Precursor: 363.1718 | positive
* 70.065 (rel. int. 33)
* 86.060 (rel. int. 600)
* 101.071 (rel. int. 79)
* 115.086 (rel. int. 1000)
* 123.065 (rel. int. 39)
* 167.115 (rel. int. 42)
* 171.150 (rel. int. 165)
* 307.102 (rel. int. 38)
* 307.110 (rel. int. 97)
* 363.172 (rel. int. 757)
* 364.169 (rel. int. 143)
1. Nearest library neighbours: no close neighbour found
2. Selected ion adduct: [M+Na]+
3. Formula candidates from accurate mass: C17H28N2O3S (+1.5 ppm), C22H25FO2 (-3.8 ppm), C19H29ClO3 (+6.0 ppm), C17H28F4S (-6.5 ppm), C18H29O4P (+6.6 ppm); 40 CHNOPSFCl formulas within 10 ppm
4. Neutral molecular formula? C17H28N2O3S
5. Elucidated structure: Cc1ccc(C)c(S(=O)(=O)CCN(C)CC(=O)NC(C)(C)C)c1
6. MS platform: Bruker timsTOF Pro 2
7. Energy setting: 40 eV
8. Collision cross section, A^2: 191.8
